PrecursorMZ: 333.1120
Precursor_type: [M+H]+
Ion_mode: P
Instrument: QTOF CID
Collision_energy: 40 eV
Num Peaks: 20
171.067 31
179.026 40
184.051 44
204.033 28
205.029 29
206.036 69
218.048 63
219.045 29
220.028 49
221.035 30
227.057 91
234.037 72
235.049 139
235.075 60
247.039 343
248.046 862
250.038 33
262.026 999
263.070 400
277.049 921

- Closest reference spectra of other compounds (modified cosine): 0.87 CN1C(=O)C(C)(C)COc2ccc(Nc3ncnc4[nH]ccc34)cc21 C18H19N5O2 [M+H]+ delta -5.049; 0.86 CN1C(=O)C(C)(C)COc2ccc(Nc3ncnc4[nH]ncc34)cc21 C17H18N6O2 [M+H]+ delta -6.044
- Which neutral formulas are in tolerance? C16H17ClN4O2 (+2.2 ppm), C14H13F5N4 (-4.0 ppm), C12H23Cl2FN2O3 (-6.8 ppm); 81 CHNOPSFCl formulas within 10 ppm
- What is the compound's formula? C16H17ClN4O2
- What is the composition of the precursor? C16H18ClN4O2+
- Which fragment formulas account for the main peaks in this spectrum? 277.049 C12H10ClN4O2+, 263.070 C12H12ClN4O+, 262.026 C11H7ClN4O2+
- Can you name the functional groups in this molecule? lactam; aniline nitrogen; benzene ring; pyrimidine; aryl chloride
- Deduced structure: CN1C(=O)C(C)(C)COc2ccc(Nc3ncncc3Cl)cc21
